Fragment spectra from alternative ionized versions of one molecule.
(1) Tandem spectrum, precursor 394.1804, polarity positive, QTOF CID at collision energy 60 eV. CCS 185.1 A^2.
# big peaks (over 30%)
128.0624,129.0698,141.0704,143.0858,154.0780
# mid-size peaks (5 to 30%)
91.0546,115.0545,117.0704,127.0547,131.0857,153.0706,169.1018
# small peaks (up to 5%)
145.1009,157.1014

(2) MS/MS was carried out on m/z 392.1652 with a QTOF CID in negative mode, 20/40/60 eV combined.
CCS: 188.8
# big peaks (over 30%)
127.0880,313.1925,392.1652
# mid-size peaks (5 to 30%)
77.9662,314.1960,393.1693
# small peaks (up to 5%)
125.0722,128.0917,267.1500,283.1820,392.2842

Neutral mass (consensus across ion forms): 393.1731 from 394.1804 as [M+H]+; 393.1725 from 392.1652 as [M-H]-
FORMULA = C19H27N3O4S
FRAGMENTS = from the [M+H]+ precursor, 154.0780 C12H10+; 143.0858 C11H11+; 141.0704 C11H9+; 129.0698 C10H9+; 128.0624 C10H8+
SMILES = NS(=O)(=O)N1CCC(C(=O)NC2c3ccccc3CC23CCOCC3)CC1
NAME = N-{1,3-dihydrospiro[indene-2,4'-oxan]-3-yl}-1-sulfamoylpiperidine-4-carboxamide
